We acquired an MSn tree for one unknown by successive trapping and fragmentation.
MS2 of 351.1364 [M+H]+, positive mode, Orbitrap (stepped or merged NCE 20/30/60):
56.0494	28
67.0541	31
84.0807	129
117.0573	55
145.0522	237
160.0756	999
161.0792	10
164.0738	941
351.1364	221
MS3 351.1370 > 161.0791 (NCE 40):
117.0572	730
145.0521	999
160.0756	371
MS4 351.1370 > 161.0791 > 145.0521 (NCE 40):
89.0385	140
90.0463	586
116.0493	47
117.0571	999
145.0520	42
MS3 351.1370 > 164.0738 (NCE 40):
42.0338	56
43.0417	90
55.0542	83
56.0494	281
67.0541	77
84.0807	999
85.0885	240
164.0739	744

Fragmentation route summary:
C17H23N2O4S+ -(C11H9NO2)-> C6H14NO2S+
{"formula": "C17H22N2O4S", "smiles": "C(C(=O)N1CCC(CS(C)(=O)=O)C1)c1c[nH]c2ccc(OC)cc12"}
